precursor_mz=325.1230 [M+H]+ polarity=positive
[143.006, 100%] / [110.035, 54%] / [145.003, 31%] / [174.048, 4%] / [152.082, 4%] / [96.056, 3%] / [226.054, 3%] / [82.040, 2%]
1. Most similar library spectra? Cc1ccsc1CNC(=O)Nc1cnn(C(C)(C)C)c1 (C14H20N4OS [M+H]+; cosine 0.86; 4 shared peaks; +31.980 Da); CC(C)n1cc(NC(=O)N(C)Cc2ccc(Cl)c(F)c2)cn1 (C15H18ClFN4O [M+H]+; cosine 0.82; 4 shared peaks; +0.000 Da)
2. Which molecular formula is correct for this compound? C15H18ClFN4O
3. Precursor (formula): C15H19ClFN4O+
4. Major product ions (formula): 174.048 C8H10ClFN+, 143.006 C7H5ClF+, 110.035 C4H4N3O+
5. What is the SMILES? c1cc(NC(=O)N(C)Cc2c(F)cccc2Cl)n(C(C)C)n1
6. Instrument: Bruker timsTOF Pro 2
7. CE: 40 eV
8. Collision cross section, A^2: 171.2
